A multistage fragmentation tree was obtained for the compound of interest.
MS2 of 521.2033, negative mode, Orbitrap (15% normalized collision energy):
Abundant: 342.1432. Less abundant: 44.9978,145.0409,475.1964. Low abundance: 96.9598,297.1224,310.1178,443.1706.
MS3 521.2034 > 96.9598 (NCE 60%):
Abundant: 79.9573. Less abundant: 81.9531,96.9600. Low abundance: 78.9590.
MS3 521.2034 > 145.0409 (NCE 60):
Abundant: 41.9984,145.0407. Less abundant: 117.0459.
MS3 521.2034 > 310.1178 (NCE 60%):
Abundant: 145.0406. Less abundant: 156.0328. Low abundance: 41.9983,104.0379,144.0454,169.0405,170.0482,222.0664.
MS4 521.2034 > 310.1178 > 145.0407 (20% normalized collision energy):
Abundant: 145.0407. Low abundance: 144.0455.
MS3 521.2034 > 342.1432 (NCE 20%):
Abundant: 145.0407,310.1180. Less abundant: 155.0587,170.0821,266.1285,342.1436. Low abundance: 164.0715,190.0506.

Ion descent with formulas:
C27H29N4O7- -(C19H24N2O6)-> C8H5N2O-
1. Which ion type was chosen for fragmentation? [M+HCOO]-
2. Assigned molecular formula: C26H28N4O5
3. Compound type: Amino acids, peptides, and analogues
4. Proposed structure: COC(=O)C(CC1(O)c2ccccc2N2C(=O)C(CC(C)C)NC21)n1cnc2ccccc2c1=O
